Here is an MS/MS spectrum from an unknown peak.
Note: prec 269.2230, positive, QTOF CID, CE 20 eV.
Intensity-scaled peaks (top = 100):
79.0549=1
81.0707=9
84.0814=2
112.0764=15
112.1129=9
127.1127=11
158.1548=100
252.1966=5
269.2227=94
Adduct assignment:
[M+H]+
Formula:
C15H28N2O2
Canonical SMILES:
CCOC1CC(N(C)C(=O)C2CCCC2N)C1(C)C
